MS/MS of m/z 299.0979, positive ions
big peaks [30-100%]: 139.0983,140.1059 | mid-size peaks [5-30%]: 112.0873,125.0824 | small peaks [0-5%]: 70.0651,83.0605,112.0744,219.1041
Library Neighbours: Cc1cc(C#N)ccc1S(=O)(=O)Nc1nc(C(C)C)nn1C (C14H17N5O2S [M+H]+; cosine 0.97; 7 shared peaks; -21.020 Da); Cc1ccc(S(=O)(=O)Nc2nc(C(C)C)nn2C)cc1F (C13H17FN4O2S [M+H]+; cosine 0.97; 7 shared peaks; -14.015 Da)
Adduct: [M+H]+
Neutral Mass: 298.0900
Formula: C12H15FN4O2S
Fragments: 139.0983 C6H11N4+, 125.0824 C5H9N4+, 112.0873 C5H10N3+
Rdbe: 7
Smiles: CC(C)c1nc(NS(=O)(=O)c2ccccc2F)n(C)n1
Name: 2-fluoro-N-[1-methyl-3-(propan-2-yl)-1H-1,2,4-triazol-5-yl]benzene-1-sulfonamide
Instrument: Bruker timsTOF Pro 2
Collision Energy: 40 eV
Ccs: 163.5
